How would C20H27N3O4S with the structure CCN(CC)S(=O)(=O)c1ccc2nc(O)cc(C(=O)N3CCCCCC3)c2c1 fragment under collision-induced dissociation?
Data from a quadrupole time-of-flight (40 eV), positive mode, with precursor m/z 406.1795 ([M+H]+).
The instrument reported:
Strong (> 30 %) | 269.129 [C16H17N2O2+] 270.136 [C16H18N2O2+] 281.096 [C13H17N2O3S+] 287.140 406.181 [C20H28N3O4S+]
Medium (5–30 %) | 72.081 [C4H10N+] 98.097 [C6H12N+] 144.045 [C9H6NO+] 145.053 [C9H7NO+] 146.060 [C9H8NO+] 172.040 [C10H6NO2+] 187.051 [C10H7N2O2+] 188.035 199.051 [C11H7N2O2+] 233.987 [C10H4NO4S+] 241.134 [C15H17N2O+] 285.124
Weak (≤ 5 %) | 160.040 333.091 [C16H17N2O4S+] 335.106 [C16H19N2O4S+]
